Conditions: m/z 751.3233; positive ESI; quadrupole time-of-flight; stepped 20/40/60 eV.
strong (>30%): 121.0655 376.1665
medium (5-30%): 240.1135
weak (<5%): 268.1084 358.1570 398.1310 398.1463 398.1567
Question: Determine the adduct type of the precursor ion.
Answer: [2M+H]+
Question: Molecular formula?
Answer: C22H21N3O3
Question: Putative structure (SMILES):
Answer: COc1ccc(CN2CCC(NC(=O)c3nccc4ccccc34)C2=O)cc1
Question: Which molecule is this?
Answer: N-{1-[(4-methoxyphenyl)methyl]-2-oxopyrrolidin-3-yl}isoquinoline-1-carboxamide
